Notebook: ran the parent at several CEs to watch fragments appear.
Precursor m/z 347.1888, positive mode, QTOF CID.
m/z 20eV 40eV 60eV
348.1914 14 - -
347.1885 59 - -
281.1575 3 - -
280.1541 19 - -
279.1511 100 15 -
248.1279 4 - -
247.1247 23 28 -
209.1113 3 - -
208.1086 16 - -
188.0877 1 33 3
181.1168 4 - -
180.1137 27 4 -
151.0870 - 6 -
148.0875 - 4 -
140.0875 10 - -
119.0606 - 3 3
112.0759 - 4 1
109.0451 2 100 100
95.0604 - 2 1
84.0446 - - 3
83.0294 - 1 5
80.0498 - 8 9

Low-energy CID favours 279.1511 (C15H20FN2O2+), whereas high-energy CID favours 109.0451 (C7H6F+).
Question: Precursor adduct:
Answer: [M+H]+
Question: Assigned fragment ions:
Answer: 279.1511 C15H20FN2O2+, 247.1247 C14H16FN2O+, 208.1086 C10H14N3O2+, 140.0875 C8H11FN+, 109.0451 C7H6F+
Question: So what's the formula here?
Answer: C18H23FN4O2
Question: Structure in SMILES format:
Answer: c1cnc(C2CC(OC)CN2CC(=O)N(C)Cc2ccccc2F)[nH]1
